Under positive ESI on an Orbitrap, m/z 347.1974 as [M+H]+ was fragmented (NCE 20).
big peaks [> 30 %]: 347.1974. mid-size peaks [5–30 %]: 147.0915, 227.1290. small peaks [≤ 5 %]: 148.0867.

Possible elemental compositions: C20H22N6 (-1.4 ppm), C22H25F3 (-2.1 ppm), C19H26N2O4 (+2.5 ppm); 21 CHNOPSFCl formulas within 5 ppm. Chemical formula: C20H22N6. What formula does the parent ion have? C20H23N6+. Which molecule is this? 6-METHYL-3-(3-METHYLPHENYL)-5-[4-(PYRIDIN-2-YL)PIPERAZIN-1-YL]-1,2,4-TRIAZINE. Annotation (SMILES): Cc1cccc(-c2nnc(C)c(N3CCN(c4ccccn4)CC3)n2)c1.
